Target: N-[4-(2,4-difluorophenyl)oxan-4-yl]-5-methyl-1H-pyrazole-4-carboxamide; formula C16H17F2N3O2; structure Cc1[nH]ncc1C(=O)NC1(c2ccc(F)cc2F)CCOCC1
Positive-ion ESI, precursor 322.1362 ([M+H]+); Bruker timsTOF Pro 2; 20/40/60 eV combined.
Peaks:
68.013  0.08 / 83.061  0.31 / 84.044  0.03 / 85.040  0.09 / 109.040  0.27 / 126.067  0.40 / 127.036  0.14 / 139.036  0.03 / 153.051  0.04 / 167.067  0.07 / 197.078  0.04 / 322.136  1.00
CCS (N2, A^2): 181.6
